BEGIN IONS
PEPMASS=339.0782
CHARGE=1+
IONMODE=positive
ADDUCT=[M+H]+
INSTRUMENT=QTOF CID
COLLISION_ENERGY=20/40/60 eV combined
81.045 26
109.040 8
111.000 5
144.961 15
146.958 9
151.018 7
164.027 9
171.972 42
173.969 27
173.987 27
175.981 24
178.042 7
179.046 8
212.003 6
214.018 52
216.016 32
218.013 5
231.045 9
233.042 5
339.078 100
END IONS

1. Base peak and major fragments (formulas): 173.987 C7H6Cl2N+, 171.972 C7H4Cl2N+, 164.027 C9H7ClN+, 144.961 C6H3Cl2+, 81.045 C4H5N2+
2. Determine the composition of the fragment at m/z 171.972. C7H4Cl2N+
3. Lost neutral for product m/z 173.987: C8H11N3O
4. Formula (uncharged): C15H16Cl2N4O
5. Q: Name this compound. N-[1-(2,4-dichlorophenyl)pyrrolidin-3-yl]-2-(1H-pyrazol-1-yl)acetamide
6. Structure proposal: O=C(Cn1cccn1)NC1CCN(c2ccc(Cl)cc2Cl)C1
